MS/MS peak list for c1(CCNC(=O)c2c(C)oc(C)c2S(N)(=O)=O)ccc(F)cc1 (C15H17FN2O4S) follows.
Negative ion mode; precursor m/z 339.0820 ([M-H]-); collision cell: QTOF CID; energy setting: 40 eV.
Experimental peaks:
       MZ    RA (%)
-------------------
  61.9709        11
  63.9627         5
  77.9654         4
  78.9731         3
  79.9813       100
  93.0346         7
 109.0451         3
 110.0615         7
 136.0400         3
 174.0235        10
 216.0843         5
 217.0299         2
 260.0966         5
Ion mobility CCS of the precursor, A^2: 176.1
